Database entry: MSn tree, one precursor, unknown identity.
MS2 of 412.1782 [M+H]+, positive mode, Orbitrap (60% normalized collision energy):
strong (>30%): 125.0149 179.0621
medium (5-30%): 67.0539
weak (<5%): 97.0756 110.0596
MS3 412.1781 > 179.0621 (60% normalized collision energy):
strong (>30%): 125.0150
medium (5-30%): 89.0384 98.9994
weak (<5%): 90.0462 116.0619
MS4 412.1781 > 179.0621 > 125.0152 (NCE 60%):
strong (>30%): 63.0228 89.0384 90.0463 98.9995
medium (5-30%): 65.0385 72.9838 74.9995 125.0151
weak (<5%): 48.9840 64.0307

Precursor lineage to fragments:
C23H27ClN3O2+ -(C12H15N3O2)-> C11H12Cl+ -(C4H6)-> C7H6Cl+
{"formula": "C23H26ClN3O2", "smiles": "Cc1cc(C)n(C(CNC(=O)C2(c3ccc(Cl)cc3)CCCC2)c2ccco2)n1"}
